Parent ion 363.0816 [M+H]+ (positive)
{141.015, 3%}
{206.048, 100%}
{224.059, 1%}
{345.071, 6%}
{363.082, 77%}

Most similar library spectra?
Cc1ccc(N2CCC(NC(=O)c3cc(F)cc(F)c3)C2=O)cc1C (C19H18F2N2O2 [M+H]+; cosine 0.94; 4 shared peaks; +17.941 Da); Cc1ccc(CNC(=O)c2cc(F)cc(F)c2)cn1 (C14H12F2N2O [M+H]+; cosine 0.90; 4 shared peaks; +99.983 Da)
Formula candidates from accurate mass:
C17H12F6O2 (+0.5 ppm), C17H21ClF2S2 (+0.5 ppm), C12H18F4N2O2S2 (-0.7 ppm), C17H13ClF2N4O (-0.8 ppm); 68 CHNOPSFCl formulas within 5 ppm
Based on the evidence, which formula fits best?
C17H13ClF2N4O
In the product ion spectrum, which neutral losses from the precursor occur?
H2O (water) to 345.071
Putative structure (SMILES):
O=C(NCCc1nc(-c2ccc(Cl)cc2)n[nH]1)c1cc(F)cc(F)c1
Which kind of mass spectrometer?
Orbitrap ID-X
Energy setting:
NCE 20%
